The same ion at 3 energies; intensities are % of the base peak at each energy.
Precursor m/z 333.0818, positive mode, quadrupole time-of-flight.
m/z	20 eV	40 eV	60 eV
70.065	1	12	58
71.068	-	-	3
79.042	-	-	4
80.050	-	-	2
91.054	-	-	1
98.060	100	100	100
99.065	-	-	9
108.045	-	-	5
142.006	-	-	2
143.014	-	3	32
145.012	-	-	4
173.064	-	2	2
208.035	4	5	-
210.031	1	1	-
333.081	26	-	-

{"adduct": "[M+H]+", "fragments": "98.060 C5H8NO+, 70.065 C4H8N+", "formula": "C14H15ClF2N2O3", "smiles": "O=C1CCCC(C(=O)Nc2cccc(Cl)c2OCC(F)F)N1"}
